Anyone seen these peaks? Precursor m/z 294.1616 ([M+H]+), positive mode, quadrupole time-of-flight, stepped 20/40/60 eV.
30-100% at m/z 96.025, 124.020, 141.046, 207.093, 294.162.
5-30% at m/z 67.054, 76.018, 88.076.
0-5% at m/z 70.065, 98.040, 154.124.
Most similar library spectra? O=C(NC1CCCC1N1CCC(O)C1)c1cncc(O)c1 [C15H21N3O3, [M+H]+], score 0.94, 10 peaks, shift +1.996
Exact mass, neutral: 293.1540
Possible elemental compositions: C17H24ClNO (-1.1 ppm), C15H20FN3O2 (+1.3 ppm), C13H19F4N3 (+9.6 ppm); 14 CHNOPSFCl formulas within 10 ppm
Formula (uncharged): C15H20FN3O2
Structure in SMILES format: O=C(NC1CCCC1N1CCC(O)C1)c1cncc(F)c1
